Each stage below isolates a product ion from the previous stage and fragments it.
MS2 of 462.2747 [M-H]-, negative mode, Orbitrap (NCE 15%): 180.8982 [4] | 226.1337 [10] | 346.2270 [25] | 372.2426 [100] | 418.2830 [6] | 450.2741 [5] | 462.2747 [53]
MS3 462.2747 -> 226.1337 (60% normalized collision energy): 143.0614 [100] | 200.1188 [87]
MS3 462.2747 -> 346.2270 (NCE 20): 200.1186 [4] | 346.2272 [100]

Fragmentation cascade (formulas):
C28H36N3O3- -(C14H20O3)-> C14H16N3-
C28H36N3O3- -(C5H8O3)-> C23H28N3-
formula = C28H37N3O3
class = Benzimidazoles
smiles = CCOCCn1c(C2CCN(CCc3ccc(C(C)(C)C(=O)O)cc3)CC2)nc2ccccc21
name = Bilastine
